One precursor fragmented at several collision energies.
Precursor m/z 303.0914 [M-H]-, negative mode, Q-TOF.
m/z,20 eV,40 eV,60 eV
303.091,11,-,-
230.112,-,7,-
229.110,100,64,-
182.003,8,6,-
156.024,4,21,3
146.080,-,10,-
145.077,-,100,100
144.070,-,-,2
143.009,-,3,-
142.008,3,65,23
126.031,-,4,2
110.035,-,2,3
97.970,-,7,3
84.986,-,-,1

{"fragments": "156.024 C5H6N3OS-; 142.008 C4H4N3OS-", "formula": "C14H16N4O2S", "smiles": "Cc1ccc(NC(=O)CSc2nnc(C)c(O)n2)c(C)c1"}
